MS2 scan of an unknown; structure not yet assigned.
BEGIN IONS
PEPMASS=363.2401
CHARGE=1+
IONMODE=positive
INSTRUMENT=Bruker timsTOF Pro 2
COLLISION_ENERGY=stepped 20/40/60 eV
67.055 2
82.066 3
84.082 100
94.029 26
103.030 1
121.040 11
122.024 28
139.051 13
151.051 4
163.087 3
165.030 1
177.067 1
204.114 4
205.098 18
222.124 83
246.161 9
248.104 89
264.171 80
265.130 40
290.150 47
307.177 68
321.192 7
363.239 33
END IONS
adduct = [M+H]+
formula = C19H30N4O3
smiles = CC(C)Oc1cccc(C(=O)NC2CCN(C(=O)NC(C)(C)C)CC2)n1
